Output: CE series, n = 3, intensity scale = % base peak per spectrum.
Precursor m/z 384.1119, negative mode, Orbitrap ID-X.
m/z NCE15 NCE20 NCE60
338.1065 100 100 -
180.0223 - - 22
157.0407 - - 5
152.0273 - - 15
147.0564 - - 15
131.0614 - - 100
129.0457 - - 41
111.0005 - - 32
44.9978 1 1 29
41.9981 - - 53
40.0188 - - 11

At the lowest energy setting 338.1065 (C19H17ClN3O-) is the base peak; at the highest, 131.0614 (C8H7N2-) is.
Adduct: [M+HCOO]-
Fragments: 338.1065 C19H17ClN3O-, 180.0223 C9H7ClNO-, 152.0273 C8H7ClN-, 131.0614 C8H7N2-, 129.0457 C8H5N2-, 111.0005 C6H4Cl-, 41.9981 CNO-, 40.0188 C2H2N-
Formula: C19H18ClN3O
Smiles: O=C(Cc1c[nH]c2ncccc12)NC1(c2ccc(Cl)cc2)CCC1
